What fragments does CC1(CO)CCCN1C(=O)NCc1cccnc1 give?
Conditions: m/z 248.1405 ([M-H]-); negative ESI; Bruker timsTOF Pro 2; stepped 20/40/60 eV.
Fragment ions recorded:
78.0352	17	C5H4N-
84.0452	12	C4H6NO-
94.0666	8	C6H8N-
98.0628	7	C5H8NO-
105.0455	45	C6H5N2-
112.0772	16	C6H10NO-
114.0913	33	C6H12NO-
133.0392	74	C7H5N2O-
150.0657	4	C7H8N3O-
248.1402	100	C13H18N3O2-
CCS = 160.5
